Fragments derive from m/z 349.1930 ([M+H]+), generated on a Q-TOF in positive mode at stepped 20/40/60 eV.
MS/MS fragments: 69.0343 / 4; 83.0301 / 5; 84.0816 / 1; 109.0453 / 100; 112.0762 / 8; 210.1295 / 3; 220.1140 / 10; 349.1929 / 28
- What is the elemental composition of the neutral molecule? C19H25FN2O3
- Product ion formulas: 220.1140 C13H15FNO+, 112.0762 C6H10NO+, 109.0453 C7H6F+
- Canonical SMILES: CC1CC(=O)NC(C(=O)N2CCC(OCc3ccc(F)cc3)CC2)C1
